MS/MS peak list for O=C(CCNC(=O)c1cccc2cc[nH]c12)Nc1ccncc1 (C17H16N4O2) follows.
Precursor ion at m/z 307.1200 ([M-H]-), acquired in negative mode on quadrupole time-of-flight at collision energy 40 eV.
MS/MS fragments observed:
93.0463:51 114.0349:17 116.0511:18 141.0462:100 147.0570:38 159.0571:83
